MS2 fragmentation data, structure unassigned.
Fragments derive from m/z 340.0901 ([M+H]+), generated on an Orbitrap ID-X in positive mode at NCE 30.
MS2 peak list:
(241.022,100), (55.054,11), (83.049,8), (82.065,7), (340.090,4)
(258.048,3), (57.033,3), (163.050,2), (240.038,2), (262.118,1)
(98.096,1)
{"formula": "C15H12F3N3O3", "smiles": "n1c(-c2cccc(C(=O)N3C4COCC3C4)c2)noc1C(F)(F)F"}
